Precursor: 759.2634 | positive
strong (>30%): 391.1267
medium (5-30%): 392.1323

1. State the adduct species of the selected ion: [2M+Na]+
2. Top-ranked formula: C20H20N2O5
3. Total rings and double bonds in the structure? 12
4. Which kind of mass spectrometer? Bruker timsTOF Pro 2
5. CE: stepped 20/40/60 eV
6. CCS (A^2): 278.2
